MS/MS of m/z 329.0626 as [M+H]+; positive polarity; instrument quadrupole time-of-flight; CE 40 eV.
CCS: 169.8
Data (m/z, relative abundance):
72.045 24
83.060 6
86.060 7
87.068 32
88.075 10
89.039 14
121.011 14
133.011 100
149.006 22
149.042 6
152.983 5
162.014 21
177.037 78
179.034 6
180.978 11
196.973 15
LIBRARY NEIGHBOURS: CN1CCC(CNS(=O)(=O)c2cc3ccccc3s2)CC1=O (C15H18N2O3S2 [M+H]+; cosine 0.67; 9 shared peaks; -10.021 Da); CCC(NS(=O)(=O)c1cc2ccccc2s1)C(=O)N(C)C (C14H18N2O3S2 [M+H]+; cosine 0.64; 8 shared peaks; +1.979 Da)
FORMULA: C13H16N2O4S2
FRAGMENTS: 133.011 C8H5S+, 87.068 C4H9NO+, 72.045 C3H6NO+
SMILES: COCC(C(N)=O)N(C)S(=O)(=O)c1cc2ccccc2s1
